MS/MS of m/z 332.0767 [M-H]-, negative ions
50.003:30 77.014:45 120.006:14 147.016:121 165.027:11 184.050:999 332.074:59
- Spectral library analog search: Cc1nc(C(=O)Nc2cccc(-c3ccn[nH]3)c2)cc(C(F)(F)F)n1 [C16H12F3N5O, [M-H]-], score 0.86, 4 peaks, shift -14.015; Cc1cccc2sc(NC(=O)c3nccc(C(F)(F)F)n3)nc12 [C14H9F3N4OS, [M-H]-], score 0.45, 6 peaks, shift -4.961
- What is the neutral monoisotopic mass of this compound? 333.0837
- What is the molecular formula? C15H10F3N5O
- Fragmentation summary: 50.003 C3N-
- Structure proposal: O=C(Nc1ccc(-c2ccn[nH]2)cc1)c1nccc(C(F)(F)F)n1
- Instrument: Orbitrap ID-X
- Energy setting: 30% (normalized)
